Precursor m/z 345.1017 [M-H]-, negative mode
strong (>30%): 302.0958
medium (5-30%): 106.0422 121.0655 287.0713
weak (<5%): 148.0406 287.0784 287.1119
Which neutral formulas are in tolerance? C13H22ClF3N2OS (-1.1 ppm), C18H19ClN2O3 (+1.6 ppm), C13H25ClFO5P (-6.5 ppm), C14H23N2O4PS (-7.6 ppm); 89 CHNOPSFCl formulas within 10 ppm. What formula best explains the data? C18H19ClN2O3. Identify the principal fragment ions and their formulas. 302.0958 C17H17ClNO2-, 287.0713 C16H14ClNO2-, 121.0655 C8H9O-. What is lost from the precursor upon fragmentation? CHNO (isocyanic acid) to 302.0958. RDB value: 10. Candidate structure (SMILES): COc1ccc(CC(=O)NC(C)(C(N)=O)c2cccc(Cl)c2)cc1. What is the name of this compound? 2-(3-chlorophenyl)-2-[2-(4-methoxyphenyl)acetamido]propanamide. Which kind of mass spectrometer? Bruker timsTOF Pro 2. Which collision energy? 20 eV. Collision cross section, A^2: 184.1.
